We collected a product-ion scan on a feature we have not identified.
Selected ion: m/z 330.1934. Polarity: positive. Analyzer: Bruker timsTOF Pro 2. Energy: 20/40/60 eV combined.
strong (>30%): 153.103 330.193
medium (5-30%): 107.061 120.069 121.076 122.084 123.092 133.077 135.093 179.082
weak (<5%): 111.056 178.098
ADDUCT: [M+H]+
FORMULA: C17H23N5O2
NAME: (2R,3R)-N-{[2-(dimethylamino)pyridin-4-yl]methyl}-2-(1-methyl-1H-imidazol-2-yl)oxolane-3-carboxamide
SMILES: CN(C)c1cc(CNC(=O)C2CCOC2c2nccn2C)ccn1
